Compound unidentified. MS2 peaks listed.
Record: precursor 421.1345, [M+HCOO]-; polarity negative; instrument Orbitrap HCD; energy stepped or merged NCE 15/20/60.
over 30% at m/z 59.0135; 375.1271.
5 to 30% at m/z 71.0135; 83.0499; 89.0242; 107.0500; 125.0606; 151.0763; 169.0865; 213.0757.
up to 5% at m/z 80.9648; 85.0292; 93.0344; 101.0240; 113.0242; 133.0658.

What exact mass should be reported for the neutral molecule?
376.1369
Write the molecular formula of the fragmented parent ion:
C17H25O12-
Major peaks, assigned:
213.0757 C10H13O5-, 169.0865 C9H13O3-, 151.0763 C9H11O2-, 125.0606 C7H9O2-, 107.0500 C7H7O-, 83.0499 C5H7O-, 71.0135 C3H3O2-, 59.0135 C2H3O2-
Q: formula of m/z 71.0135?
C3H3O2-
Mass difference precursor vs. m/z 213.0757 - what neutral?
C7H12O7
Are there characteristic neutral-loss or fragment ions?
113.0242 = hexuronic-acid or hexose ring fragment; 59.0135 = acetate or sugar cross-ring ion
Molecular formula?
C16H24O10
Double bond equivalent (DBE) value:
5
Assign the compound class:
Prenol lipids / Terpene glycosides
What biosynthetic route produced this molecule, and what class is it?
Terpenoids / Monoterpenoids / Iridoids monoterpenoids
What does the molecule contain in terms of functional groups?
carboxylic acid; alcohol; glycoside
Which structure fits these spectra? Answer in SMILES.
C1(C(=O)O)=COC(OC2OC(CO)C(O)C(O)C2O)C2C1CCC2(C)O
Chemical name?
Mussaenosidic acid
Organisms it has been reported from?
Cistanche tubulosa, Cistanche phelypaea, Utricularia australis, among others
